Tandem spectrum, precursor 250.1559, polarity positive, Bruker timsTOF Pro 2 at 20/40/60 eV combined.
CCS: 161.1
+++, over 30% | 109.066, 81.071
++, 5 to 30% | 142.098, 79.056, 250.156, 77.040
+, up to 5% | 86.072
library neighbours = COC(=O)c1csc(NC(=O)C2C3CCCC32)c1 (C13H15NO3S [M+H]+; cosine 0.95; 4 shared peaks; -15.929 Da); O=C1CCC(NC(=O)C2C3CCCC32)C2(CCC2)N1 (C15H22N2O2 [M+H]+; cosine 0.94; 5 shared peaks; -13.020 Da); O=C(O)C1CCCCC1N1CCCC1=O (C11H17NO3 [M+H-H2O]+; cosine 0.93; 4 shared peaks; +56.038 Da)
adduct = [M+H]+
formula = C13H19N3O2
smiles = CCc1nc(CCNC(=O)C2C3CCCC32)no1
